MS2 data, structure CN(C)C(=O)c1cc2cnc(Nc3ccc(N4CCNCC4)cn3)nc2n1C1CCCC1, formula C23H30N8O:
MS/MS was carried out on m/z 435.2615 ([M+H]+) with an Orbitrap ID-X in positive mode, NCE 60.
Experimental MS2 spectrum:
83.060 (0.02) = C4H7N2+
162.103 (0.03) = C9H12N3+
180.113 (0.09)
189.113 (0.08) = C10H13N4+
251.104 (0.02) = C13H11N6+
252.112 (1.00)
267.099 (0.26)
294.146 (0.83) = C15H16N7+
309.133 (0.22) = C15H15N7O+
322.141 (0.14) = C16H16N7O+
